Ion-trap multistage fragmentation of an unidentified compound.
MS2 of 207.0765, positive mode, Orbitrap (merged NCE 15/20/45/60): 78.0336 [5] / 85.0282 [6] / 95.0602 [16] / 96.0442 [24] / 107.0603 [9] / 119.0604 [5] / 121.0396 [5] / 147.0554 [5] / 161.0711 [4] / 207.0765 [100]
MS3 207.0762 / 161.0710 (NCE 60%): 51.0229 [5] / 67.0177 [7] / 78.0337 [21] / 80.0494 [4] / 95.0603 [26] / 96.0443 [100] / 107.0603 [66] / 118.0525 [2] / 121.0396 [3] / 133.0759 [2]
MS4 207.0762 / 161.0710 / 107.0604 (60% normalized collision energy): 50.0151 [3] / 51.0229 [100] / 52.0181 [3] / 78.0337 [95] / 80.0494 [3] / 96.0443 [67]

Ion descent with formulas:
C10H11N2O3+, minus CH2O2 gives C9H9N2O+, minus C3H2O gives C6H7N2+
So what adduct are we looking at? [M+H]+. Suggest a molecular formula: C10H10N2O3. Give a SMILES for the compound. CC1(C(=O)O)CC(=O)N=C2C=CC=CN21.
